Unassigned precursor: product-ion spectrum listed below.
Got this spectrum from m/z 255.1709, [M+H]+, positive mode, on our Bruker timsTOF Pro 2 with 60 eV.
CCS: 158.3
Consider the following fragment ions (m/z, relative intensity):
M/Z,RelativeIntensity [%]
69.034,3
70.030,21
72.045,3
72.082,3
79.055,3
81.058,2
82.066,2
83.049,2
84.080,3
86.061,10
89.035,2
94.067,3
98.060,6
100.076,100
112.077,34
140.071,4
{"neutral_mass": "254.1630", "precursor_ion": "C13H23N2O3+", "fragments": "140.071 C7H10NO2+, 112.077 C6H10NO+, 100.076 C5H10NO+, 98.060 C5H8NO+, 86.061 C4H8NO+, 84.080 C5H10N+, 70.030 C3H4NO+", "diagnostic_ions": "100.076 = methylene-morpholinium", "formula": "C13H22N2O3", "rdbe": "4", "groups": "amide, morpholine", "smiles": "CNC(=O)CCCC(=O)N1CCOCC1C1CC1"}
